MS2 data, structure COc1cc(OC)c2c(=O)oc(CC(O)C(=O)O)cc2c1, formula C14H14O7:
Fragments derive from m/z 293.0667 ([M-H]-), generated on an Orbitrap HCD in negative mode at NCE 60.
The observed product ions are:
44.9978	7
72.9928	51
117.0345	14
142.0424	22
145.0295	100
157.0659	11
160.0531	4
